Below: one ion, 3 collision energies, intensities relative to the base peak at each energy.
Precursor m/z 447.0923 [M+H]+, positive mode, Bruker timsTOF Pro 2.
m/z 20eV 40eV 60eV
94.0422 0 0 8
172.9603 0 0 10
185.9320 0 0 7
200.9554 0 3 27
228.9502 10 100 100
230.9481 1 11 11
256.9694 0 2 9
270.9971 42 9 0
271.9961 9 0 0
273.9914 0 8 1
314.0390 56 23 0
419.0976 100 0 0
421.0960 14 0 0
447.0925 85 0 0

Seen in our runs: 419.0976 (C20H24BrN2O3+) tops the low-energy scan, 228.9502 (C8H6BrO3+) tops the high-energy scan.
- Assigned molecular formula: C21H23BrN2O4
- Elucidated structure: CCCOc1c(Br)cc(C(=O)N2CCNC(=O)C2c2ccccc2)cc1OC
